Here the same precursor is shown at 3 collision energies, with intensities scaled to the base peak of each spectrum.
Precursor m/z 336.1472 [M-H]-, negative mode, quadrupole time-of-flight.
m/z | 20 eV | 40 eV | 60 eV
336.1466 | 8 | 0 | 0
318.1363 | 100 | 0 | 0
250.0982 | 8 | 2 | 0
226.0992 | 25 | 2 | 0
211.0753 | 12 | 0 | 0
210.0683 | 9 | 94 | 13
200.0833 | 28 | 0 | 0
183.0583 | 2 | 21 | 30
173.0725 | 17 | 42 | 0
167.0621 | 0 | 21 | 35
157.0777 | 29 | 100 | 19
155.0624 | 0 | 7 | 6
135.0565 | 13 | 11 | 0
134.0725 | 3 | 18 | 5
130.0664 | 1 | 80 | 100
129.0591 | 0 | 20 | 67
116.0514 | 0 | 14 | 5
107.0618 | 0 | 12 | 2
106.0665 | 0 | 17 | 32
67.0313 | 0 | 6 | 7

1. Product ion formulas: 318.1363 C18H16N5O-; 226.0992 C13H12N3O-; 210.0683 C12H8N3O-; 200.0833 C11H10N3O-; 183.0583 C11H7N2O-; 173.0725 C10H9N2O-; 167.0621 C11H7N2-; 157.0777 C10H9N2-
2. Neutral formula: C18H19N5O2
3. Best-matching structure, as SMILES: Cc1ccccc1-n1cc(C(=O)NC2CC(O)C2n2cccn2)cn1
